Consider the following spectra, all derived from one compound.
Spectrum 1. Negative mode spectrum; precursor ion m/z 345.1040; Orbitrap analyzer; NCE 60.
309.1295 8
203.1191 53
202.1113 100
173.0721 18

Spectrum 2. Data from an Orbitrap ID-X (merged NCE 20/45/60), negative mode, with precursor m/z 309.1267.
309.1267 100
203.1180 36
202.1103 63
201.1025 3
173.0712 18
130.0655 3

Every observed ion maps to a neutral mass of 310.1346 from 345.1040 as [M+Cl]-, 310.1340 from 309.1267 as [M-H]-.
{"formula": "C15H22N2O3S", "fragments": "from the [M+Cl]- precursor, 203.1191 C12H15N2O-, 202.1113 C12H14N2O-, 173.0721 C10H9N2O-", "smiles": "CCC(=O)N1CCCc2cc(NS(=O)(=O)C(C)C)ccc21"}
